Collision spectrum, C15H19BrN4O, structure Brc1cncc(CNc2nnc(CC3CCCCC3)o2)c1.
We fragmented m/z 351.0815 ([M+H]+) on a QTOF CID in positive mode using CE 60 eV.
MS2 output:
79.0544:16%, 81.0701:15% (C6H9+), 90.0345:65% (C6H4N+), 91.0422:100% (C6H5N+), 142.9498:50%, 169.9607:66% (C6H5BrN+), 214.9649:11%
CCS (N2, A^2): 182.1
